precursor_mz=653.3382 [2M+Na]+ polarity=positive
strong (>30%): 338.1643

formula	C18H22FN3O
instrument	Bruker timsTOF Pro 2
collision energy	20 eV
ccs	244.8
